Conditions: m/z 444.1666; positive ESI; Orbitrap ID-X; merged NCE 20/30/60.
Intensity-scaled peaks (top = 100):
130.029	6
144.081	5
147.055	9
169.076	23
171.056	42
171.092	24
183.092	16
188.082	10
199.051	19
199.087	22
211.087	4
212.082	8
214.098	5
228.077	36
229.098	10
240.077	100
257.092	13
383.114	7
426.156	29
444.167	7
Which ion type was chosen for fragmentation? [M+H]+
Which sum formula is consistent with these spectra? C24H21N5O4
What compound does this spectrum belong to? Cottoquinazoline F
Which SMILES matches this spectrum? C12NC(C)C(=O)N1c1ccccc1C21CC2C(=O)N(C)C(O1)c1nc3ccccc3c(=O)n12
What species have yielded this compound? Aspergillus fischeri
